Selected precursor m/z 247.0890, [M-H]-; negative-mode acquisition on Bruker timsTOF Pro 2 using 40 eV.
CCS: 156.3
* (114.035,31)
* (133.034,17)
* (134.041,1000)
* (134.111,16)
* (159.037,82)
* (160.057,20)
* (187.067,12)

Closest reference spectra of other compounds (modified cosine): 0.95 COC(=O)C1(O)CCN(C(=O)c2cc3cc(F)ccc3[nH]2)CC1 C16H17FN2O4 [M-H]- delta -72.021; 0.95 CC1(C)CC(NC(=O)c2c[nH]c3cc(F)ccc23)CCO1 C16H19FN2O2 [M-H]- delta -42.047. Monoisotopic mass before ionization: 248.0961. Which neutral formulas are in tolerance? C13H13FN2O2 (+0.7 ppm), C6H13FN8S (-2.1 ppm), C8H13F5N2O (+5.9 ppm), C12H18ClFO2 (-6.7 ppm); 17 CHNOPSFCl formulas within 10 ppm. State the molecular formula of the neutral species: C13H13FN2O2. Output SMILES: O=C(NC1CCOC1)c1c[nH]c2cc(F)ccc12. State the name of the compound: 6-fluoro-N-(oxolan-3-yl)-1H-indole-3-carboxamide.
